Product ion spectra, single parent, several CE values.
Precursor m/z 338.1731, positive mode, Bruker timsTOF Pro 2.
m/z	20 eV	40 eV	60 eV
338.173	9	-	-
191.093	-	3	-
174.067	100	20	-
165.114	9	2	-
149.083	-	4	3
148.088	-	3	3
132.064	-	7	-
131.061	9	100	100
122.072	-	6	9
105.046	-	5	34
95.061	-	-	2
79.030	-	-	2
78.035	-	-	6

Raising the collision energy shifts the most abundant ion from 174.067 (C9H8N3O+) to 131.061 (C8H7N2+).
Adduct: [M+H]+
Fragments: 174.067 C9H8N3O+, 131.061 C8H7N2+, 105.046 C6H5N2+
Formula: C17H19N7O
Smiles: O=C(NCc1cn2ccccc2n1)N1CCN(c2ncccn2)CC1
